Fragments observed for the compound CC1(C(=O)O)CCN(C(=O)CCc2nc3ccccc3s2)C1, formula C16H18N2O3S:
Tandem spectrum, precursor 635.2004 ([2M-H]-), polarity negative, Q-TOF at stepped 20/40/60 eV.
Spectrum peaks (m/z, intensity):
128.0717 0.20 [C6H10NO2-]; 205.0441 0.05 [C10H9N2OS-]; 273.1066 0.09 [C15H17N2OS-]; 317.0969 1.00 [C16H17N2O3S-]
CCS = 240.7
